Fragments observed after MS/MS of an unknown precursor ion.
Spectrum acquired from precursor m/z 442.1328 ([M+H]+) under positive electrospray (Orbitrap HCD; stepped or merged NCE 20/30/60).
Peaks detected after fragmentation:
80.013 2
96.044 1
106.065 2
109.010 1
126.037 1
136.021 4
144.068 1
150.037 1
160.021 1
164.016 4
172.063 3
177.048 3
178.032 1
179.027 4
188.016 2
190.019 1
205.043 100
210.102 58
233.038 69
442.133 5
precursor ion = C24H20N5O2S+
fragments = 233.038 C11H9N2O2S+, 210.102 C13H12N3+, 205.043 C10H9N2OS+, 179.027 C8H7N2OS+, 177.048 C9H9N2S+
formula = C24H19N5O2S
rdbe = 18
groups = amide; benzene ring; pyridine; thiophene; imidazole
smiles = CC(C(=O)Nc1ccccc1-c1cn2ccccc2n1)n1nc(-c2cccs2)ccc1=O
